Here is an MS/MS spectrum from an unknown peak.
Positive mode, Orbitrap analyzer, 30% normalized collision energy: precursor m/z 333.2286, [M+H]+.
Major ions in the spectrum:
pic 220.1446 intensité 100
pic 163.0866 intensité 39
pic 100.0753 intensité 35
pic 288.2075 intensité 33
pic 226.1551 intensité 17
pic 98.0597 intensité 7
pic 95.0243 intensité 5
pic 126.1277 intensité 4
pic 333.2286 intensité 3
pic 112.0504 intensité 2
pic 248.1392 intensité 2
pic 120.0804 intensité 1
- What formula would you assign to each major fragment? 220.1446 C12H18N3O+; 163.0866 C9H11N2O+; 100.0753 C5H10NO+
- Seeing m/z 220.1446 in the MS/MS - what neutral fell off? C6H11NO
- Determine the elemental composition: C18H28N4O2
- Elucidated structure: CC1(C)CCC(NC(=O)c2ccnn2C2CCCC2)(C(N)=O)CC1
